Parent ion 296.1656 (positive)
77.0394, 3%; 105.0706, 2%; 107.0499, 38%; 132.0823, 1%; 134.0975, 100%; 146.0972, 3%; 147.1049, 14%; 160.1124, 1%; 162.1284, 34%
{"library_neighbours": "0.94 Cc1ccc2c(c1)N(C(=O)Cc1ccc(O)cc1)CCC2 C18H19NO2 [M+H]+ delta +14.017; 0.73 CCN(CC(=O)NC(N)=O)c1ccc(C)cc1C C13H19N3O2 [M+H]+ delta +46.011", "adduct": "[M+H]+", "neutral_mass": "295.1572", "formula": "C19H21NO2", "precursor_ion": "C19H22NO2+", "fragments": "162.1284 C11H16N+; 134.0975 C9H12N+; 107.0499 C7H7O+", "smiles": "Cc1cc(C)c2c(c1)N(C(=O)Cc1ccc(O)cc1)CCC2", "instrument": "Bruker timsTOF Pro 2", "collision_energy": "40 eV", "ccs": "174.2"}
